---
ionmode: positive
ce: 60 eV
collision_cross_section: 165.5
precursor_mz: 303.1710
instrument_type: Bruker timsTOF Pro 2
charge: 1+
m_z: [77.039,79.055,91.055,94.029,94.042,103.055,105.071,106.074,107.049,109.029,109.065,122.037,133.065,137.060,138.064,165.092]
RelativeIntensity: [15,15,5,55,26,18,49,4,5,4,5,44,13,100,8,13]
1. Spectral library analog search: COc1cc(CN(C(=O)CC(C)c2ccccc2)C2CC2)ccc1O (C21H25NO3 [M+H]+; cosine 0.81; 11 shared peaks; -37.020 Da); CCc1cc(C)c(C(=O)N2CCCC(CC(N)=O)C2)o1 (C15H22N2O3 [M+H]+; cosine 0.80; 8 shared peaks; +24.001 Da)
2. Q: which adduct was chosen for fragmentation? [M+H]+
3. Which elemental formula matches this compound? C17H22N2O3
4. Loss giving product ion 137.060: C9H14N2O
5. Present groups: amide; methoxy; benzene ring
6. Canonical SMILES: CCOc1cc(CCCNC(=O)c2ccc[nH]2)ccc1OC
